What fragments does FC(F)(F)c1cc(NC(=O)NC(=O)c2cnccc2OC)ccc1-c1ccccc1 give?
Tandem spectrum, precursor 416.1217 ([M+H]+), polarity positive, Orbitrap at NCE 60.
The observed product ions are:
m=78.034 i=9
m=91.054 i=5
m=108.044 i=6
m=110.060 i=13
m=119.085 i=3
m=121.039 i=100
m=122.024 i=3
m=126.055 i=4
m=135.055 i=3
m=140.034 i=8
m=153.066 i=95
m=179.045 i=20
